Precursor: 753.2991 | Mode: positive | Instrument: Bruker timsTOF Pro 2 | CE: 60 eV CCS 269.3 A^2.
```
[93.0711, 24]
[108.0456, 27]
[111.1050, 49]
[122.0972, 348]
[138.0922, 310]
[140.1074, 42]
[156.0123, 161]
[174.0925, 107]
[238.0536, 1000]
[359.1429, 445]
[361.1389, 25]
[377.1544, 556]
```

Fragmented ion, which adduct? [2M+H]+. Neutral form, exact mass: 376.1457. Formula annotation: C19H24N2O4S. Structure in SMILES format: c1cc(NC(=O)C2CCC2)ccc1S(=O)(=O)N1CC2CC3CC2C1C3O.
